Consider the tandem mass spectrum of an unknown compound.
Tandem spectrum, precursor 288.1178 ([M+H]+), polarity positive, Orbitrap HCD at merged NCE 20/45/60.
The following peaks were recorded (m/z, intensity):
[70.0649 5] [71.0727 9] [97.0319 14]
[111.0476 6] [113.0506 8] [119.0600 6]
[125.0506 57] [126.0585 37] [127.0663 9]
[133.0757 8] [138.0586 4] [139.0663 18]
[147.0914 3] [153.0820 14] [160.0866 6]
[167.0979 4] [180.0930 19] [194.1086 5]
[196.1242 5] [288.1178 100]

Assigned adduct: [M+H]+. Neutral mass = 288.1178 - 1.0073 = 287.1105 Da.
formula_candidates=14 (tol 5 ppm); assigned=C12H18FN3O2S; error=+0.5 ppm; rdbe=5
Assign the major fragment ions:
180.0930 C9H11FN3+, loss of C3H8O2S
153.0820 C8H10FN2+, loss of C4H9NO2S
139.0663 C7H8FN2+, loss of C5H11NO2S
127.0663 C6H8FN2+, loss of C6H11NO2S
125.0506 C6H6FN2+, loss of C6H13NO2S
The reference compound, CCS(=O)(=O)N1CCN(c2ccncc2F)C(C)C1, has the formula C12H18FN3O2S.
Caveat: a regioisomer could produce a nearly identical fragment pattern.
